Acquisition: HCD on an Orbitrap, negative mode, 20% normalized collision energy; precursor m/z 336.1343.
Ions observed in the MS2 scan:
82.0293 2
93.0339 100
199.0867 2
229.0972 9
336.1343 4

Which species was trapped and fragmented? [M-H]-. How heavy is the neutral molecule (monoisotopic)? 337.1426. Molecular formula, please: C19H19N3O3. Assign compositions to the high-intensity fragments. 229.0972 C13H13N2O2-; 93.0339 C6H5O-. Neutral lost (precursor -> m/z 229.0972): C6H5NO. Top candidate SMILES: Cc1noc(C)c1CC(=O)NCc1cccnc1Oc1ccccc1. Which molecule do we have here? 2-(3,5-DIMETHYL-1,2-OXAZOL-4-YL)-N-[(2-PHENOXYPYRIDIN-3-YL)METHYL]ACETAMIDE.
